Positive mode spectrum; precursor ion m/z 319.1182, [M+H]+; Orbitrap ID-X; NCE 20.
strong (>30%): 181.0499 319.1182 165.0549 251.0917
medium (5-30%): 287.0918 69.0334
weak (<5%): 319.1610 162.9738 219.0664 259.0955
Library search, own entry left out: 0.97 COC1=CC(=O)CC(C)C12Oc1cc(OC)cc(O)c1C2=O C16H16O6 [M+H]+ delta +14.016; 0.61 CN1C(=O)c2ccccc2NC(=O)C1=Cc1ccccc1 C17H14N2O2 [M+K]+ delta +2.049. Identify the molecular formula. C17H18O6. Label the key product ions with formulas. 287.0918 C16H15O5+, 251.0917 C13H15O5+, 219.0664 C12H11O4+, 181.0499 C9H9O4+, 165.0549 C9H9O3+, 69.0334 C4H5O+. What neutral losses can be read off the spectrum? CH4O (methanol) to 287.0918. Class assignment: Organoheterocyclic compounds > Benzofurans. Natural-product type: Polyketides; Aromatic polyketides. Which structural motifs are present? ketone; methoxy; benzene ring. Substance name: Dechlorogriseofulvin. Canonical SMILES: COC1=CC(=O)CC(C)C12Oc1cc(OC)cc(OC)c1C2=O.
